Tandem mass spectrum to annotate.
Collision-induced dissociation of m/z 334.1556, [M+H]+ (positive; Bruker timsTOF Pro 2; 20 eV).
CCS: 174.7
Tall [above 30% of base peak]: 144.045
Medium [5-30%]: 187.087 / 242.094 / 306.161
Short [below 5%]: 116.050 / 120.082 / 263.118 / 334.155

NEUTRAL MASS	333.1477
PRECURSOR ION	C20H20N3O2+
FRAGMENTS	306.161 C19H20N3O+, 242.094 C13H12N3O2+, 187.087 C11H11N2O+, 144.045 C9H6NO+
NEUTRAL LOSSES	CO (carbon monoxide) to 306.161
FORMULA	C20H19N3O2
RDBE	13
GROUPS	amide, lactam, nitrile, benzene ring, piperazine
SMILES	Cc1ccccc1C1C(=O)NCCN1C(=O)c1cccc(CC#N)c1
